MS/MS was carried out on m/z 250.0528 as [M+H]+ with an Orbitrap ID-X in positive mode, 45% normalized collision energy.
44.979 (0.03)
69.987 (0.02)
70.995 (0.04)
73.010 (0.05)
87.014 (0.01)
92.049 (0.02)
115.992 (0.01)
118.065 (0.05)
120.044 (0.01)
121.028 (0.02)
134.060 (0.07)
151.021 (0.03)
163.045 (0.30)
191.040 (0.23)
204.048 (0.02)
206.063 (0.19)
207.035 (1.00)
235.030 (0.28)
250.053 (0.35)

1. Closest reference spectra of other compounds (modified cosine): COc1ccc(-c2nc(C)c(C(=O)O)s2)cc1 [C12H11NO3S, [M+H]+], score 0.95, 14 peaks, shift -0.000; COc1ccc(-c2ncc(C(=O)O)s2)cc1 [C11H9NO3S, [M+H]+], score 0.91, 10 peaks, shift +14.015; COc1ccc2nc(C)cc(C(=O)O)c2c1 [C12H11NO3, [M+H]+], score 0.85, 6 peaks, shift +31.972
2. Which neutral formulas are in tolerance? C7H12ClN5OS (+1.7 ppm), C12H11NO3S (-1.8 ppm), C6H10F3NO6 (-2.0 ppm), C7H11F4NO2S (+3.5 ppm); 11 CHNOPSFCl formulas within 5 ppm
3. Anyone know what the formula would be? C12H11NO3S
4. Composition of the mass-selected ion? C12H12NO3S+
5. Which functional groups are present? carboxylic acid; methoxy; benzene ring; thiazole
6. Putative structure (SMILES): COc1cccc(-c2nc(C)c(C(=O)O)s2)c1
